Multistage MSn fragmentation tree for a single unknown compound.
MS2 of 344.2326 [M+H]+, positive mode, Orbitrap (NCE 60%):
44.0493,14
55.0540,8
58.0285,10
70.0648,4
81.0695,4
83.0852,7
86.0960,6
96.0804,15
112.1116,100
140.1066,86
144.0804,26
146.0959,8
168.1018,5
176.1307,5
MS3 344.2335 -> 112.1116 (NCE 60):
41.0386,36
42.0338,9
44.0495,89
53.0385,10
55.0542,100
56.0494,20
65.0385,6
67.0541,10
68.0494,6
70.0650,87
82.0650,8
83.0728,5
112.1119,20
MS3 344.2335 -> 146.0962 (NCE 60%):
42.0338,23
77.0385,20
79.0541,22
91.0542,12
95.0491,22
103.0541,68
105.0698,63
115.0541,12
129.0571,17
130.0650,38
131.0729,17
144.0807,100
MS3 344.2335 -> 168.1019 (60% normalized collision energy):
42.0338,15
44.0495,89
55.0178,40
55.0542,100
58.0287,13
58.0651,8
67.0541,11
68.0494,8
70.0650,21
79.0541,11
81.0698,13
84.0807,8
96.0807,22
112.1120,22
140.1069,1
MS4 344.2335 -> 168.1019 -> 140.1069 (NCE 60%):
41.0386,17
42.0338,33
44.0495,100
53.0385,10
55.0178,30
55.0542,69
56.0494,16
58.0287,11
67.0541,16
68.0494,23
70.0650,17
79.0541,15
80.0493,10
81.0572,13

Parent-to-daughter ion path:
C20H30N3O2+ -(C13H16N2O2)-> C7H14N+
C20H30N3O2+ -(C10H18N2O2)-> C10H12N+
C20H30N3O2+ -(C11H16N2)-> C9H14NO2+ -(CO)-> C8H14NO+
{"formula": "C20H29N3O2", "smiles": "O=C1CCCCCCN1CC(=O)N1CCCCCC1c1ccncc1"}
